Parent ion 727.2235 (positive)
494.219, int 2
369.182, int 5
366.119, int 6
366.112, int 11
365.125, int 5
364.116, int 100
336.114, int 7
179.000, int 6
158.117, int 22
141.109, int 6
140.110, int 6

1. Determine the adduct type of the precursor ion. [2M+H]+
2. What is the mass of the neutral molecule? 363.1098
3. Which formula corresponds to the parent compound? C16H18ClN5O3
4. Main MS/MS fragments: 158.117 C8H16NO2+
5. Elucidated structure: O=C(O)CCC1CCCCN1C(=O)c1ccc(-n2cnnn2)cc1Cl
6. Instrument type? Bruker timsTOF Pro 2
7. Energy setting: 20 eV
8. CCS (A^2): 263.1
